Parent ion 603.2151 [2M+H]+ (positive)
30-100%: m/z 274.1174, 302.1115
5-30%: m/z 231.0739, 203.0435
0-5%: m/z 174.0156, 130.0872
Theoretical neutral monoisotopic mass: 301.1038
So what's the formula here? C13H14F3N3O2
Identify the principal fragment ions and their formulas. 302.1115 C13H15F3N3O2+, 231.0739 C10H10F3N2O+
Compound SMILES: CC1C(=O)NCCCN1C(=O)c1cccc(C(F)(F)F)n1
Name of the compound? 3-methyl-4-[6-(trifluoromethyl)pyridine-2-carbonyl]-1,4-diazepan-2-one
Which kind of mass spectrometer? Bruker timsTOF Pro 2
Which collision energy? stepped 20/40/60 eV
CCS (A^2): 223.8
